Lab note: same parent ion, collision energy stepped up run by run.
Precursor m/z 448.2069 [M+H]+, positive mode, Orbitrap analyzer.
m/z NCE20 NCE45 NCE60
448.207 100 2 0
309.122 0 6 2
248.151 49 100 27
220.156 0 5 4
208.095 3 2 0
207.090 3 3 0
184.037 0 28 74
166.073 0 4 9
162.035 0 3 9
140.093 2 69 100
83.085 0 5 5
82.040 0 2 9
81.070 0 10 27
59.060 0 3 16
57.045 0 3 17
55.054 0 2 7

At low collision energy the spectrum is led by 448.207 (C21H25F3N7O+); at high energy, 140.093 (C5H10N5+) takes over.
{"formula": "C21H24F3N7O", "smiles": "CNc1nc(C)nc(NC2CCCC(C(=O)NCc3ccc(C#N)cc3C(F)(F)F)C2)n1"}
